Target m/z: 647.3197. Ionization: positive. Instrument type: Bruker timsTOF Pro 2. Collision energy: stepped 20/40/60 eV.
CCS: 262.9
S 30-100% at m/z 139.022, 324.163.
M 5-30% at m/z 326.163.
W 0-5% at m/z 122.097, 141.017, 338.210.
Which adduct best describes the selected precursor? [2M+H]+
Neutral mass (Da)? 323.1555
Give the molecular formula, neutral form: C17H25NO3S
What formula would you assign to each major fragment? 324.163 C17H26NO3S+; 139.022 C7H7OS+
Unsaturation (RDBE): 6
Structure, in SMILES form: CCOC1CC(O)C12CCN(C(=O)c1cc(C)sc1C)CC2
What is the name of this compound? 7-(2,5-dimethylthiophene-3-carbonyl)-3-ethoxy-7-azaspiro[3.5]nonan-1-ol
